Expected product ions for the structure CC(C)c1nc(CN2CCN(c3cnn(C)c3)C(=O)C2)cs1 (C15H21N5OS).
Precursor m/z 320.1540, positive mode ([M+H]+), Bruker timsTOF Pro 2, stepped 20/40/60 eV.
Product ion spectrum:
mz=70.9955 int=10; mz=110.0717 int=4 C5H8N3+; mz=124.0877 int=3 C6H10N3+; mz=128.0530 int=2 C6H10NS+; mz=138.1032 int=6 C7H12N3+; mz=140.0534 int=100 C7H10NS+; mz=142.0693 int=3 C7H12NS+; mz=151.0984 int=4 C7H11N4+; mz=152.1062 int=4; mz=155.0646 int=4 C7H11N2S+;
mz=165.1142 int=7 C8H13N4+; mz=179.0943 int=2 C8H11N4O+; mz=180.1017 int=9 C8H12N4O+; mz=183.0959 int=4 C9H15N2S+; mz=249.1176 int=11; mz=275.1333 int=8 C14H19N4S+; mz=292.1599 int=45 C14H22N5S+; mz=302.1443 int=3 C15H20N5S+; mz=320.1545 int=72 C15H22N5OS+
CCS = 176.6
